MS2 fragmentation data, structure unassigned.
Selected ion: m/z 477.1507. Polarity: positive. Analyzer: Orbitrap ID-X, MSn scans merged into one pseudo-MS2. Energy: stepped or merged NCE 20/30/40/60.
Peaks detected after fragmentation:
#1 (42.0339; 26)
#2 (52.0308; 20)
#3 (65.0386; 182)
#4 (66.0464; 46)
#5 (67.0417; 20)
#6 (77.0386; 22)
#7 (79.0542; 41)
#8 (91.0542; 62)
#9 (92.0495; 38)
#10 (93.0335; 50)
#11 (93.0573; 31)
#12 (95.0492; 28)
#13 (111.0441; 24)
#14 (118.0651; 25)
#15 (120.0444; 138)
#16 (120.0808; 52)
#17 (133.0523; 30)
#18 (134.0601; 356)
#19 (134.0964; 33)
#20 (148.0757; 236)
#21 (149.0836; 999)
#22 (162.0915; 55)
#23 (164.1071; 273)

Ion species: [M+H]+
If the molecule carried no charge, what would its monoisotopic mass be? 476.1431
Assigned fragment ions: 164.1071 C10H14NO+, 162.0915 C10H12NO+, 149.0836 C9H11NO+, 148.0757 C9H10NO+, 134.0601 C8H8NO+, 120.0444 C7H6NO+, 91.0542 C7H7+, 65.0386 C5H5+
Molecular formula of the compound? C22H24N2O10
Note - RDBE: 12
Chemical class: Organic acids and derivatives > Carboxylic acids and derivatives > Tetracarboxylic acids and derivatives
Can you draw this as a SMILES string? O=C(O)CN(CC(=O)O)c1ccccc1OCCOc1ccccc1N(CC(=O)O)CC(=O)O
Chemical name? BAPTA
